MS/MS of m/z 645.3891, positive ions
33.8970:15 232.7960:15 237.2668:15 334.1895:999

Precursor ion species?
[2M+Na]+
Monoisotopic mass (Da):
311.1998
What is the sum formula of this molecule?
C19H25N3O
Ion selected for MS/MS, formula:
C38H50N6NaO2+
Fragment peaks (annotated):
334.1895 C19H25N3NaO+
MS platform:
Bruker timsTOF Pro 2
CE:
20 eV
CCS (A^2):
250.0
